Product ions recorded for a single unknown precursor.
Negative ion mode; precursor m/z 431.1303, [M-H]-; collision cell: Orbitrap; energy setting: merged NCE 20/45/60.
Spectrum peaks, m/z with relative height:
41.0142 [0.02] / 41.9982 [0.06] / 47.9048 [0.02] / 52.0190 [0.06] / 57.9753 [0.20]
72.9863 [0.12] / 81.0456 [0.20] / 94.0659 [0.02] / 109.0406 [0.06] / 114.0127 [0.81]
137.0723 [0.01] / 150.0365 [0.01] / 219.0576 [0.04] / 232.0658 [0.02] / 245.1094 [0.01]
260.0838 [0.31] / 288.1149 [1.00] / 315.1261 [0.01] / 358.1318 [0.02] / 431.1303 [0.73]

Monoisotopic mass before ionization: 432.1380
Which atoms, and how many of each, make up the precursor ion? C19H20FN6O3S-
List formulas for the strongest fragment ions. 288.1149 C15H15FN3O2-; 260.0838 C13H11FN3O2-; 114.0127 C3H4N3S-; 109.0406 C5H5N2O-; 81.0456 C4H5N2-
Can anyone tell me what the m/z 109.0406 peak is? C5H5N2O-
Neutral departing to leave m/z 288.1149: C4H5N3OS
Diagnostic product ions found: 41.9982 = cyanate
Predicted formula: C19H21FN6O3S
rdbe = 12
Contained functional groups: amide, imide, tertiary amine, urea, benzene ring, piperidine, aryl fluoride
Identify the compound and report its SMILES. Cc1nnc(NC(=O)CN2CCC3(CC2)NC(=O)N(Cc2ccc(F)cc2)C3=O)s1
